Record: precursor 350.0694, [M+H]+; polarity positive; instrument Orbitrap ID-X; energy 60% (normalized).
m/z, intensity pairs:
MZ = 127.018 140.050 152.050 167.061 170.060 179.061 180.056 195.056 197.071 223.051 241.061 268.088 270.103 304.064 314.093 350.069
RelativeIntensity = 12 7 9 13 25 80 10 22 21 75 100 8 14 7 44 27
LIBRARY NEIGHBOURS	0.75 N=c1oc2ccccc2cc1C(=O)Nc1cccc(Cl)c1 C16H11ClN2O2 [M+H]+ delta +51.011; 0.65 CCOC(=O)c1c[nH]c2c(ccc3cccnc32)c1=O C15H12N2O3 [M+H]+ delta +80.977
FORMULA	C19H12ClN3O2
FRAGMENTS	314.093 C19H12N3O2+; 223.051 C13H7N2O2+; 197.071 C12H9N2O+; 195.056 C12H7N2O+; 179.061 C12H7N2+
NEUTRAL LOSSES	ClH (hydrogen chloride) to 314.093
RDBE	15
CLASS	Diazanaphthalenes / Naphthyridines
GROUPS	carboxylic acid, aniline nitrogen, benzene ring, pyridine, aryl chloride
SMILES	O=C(O)c1ccc2c(c1)nc(Nc1cccc(Cl)c1)c1ccncc12
NAME	Silmitasertib
